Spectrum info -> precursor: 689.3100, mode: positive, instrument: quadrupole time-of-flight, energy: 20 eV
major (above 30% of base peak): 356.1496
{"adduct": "[2M+Na]+", "neutral_mass": "333.1601", "formula": "C16H20FN5O2", "fragments": "356.1496 C16H20FN5NaO2+"}
